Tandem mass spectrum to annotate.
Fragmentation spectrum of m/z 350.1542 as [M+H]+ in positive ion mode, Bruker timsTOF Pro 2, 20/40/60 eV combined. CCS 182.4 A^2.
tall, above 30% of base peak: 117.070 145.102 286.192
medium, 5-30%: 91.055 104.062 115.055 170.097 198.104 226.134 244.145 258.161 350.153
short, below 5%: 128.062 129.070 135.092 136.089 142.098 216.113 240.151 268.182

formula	C17H23N3O3S
smiles	C(C)Cn1c(CO)nnc1S(=O)(=O)Cc1ccc(C2CCC2)cc1
